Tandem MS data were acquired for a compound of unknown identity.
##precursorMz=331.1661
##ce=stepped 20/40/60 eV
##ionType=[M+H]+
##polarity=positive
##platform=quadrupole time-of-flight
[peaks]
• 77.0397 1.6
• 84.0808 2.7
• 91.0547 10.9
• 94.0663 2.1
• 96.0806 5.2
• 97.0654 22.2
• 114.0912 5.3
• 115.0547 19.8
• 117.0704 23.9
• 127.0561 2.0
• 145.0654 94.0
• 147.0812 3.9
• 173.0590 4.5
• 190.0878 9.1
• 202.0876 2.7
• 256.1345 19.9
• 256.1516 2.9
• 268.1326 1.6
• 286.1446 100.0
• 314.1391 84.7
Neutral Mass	330.1580
Precursor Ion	C18H23N2O4+
Fragments	314.1391 C18H20NO4+, 286.1446 C17H20NO3+, 145.0654 C10H9O+
Neutral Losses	H3N (ammonia) to 314.1391, CH3NO (formamide (or NH3 + CO)) to 286.1446
Formula	C18H22N2O4
Rdbe	9
Groups	amide, benzene ring, furan
Smiles	CC(C(=O)NCC1(C(N)=O)CCOCC1)c1cc2ccccc2o1
Name	4-{[2-(1-benzofuran-2-yl)propanamido]methyl}oxane-4-carboxamide
